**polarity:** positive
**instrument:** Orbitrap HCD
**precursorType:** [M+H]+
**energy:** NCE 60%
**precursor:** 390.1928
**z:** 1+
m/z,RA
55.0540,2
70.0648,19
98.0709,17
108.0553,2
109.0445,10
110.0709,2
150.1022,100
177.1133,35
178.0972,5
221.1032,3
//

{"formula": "C19H24FN5O3", "smiles": "Cn1ccc(N2CCCC(NC(=O)NC(CO)Cc3ccc(F)cc3)C2=O)n1"}
